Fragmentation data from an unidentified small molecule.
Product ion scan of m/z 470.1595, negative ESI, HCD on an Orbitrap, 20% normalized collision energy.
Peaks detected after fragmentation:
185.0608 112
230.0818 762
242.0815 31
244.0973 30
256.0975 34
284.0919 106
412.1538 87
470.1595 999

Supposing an [M-H]- ion, M works out to 470.1595 + 1.0073 = 471.1668 Da.
Within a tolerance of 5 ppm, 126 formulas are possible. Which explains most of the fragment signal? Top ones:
C23H25F4NO5 -0.2 ppm, 100%
C21H22FN7O5 +0.3 ppm, 100%
C18H27Cl2N9O2 +0.6 ppm, 100%
C22H26N5O5P -0.8 ppm, 100%
C28H25NO6 -3.0 ppm, 100%
Candidate C28H25NO6 preferred (-3.0 ppm, RDBE 17); candidates such as C23H25F4NO5 achieve the same coverage only with more heteroatom kinds.
Formulas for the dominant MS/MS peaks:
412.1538 C26H22NO4-, loss of C2H2O2
284.0919 C16H14NO4-, loss of C12H10O2
256.0975 C15H14NO3-, loss of C13H10O3
230.0818 C13H12NO3-, loss of C15H12O3
185.0608 C12H9O2-, loss of C16H15NO4
Class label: Benzenoids > Benzene and substituted derivatives > Diphenylethers
The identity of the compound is CC(C)C(=O)c1cn(CC(=O)COc2ccc(Oc3ccccc3)cc2)c2ccc(C(=O)O)cc12, formula C28H25NO6.
Closely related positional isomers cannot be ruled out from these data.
